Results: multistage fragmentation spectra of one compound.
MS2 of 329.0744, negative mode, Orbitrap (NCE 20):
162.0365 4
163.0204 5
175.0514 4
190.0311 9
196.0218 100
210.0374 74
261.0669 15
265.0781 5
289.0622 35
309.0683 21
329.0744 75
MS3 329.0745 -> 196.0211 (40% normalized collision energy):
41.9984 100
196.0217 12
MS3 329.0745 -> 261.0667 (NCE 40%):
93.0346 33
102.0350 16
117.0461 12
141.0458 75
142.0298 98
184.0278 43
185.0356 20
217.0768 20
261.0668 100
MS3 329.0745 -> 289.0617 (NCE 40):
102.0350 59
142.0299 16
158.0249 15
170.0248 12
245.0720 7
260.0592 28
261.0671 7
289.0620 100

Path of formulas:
C17H11F2N2O3- -(C8H7NO)-> C9H4F2NO2-
C17H11F2N2O3- -(CH2F2O)-> C16H9N2O2-
C17H11F2N2O3- -(F2H2)-> C17H9N2O3-
What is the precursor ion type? [M-H]-
Anyone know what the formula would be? C17H12F2N2O3
Structure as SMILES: C1(=O)c2ccccc2C(F)(F)C(=O)N1CC(=O)Nc1ccccc1
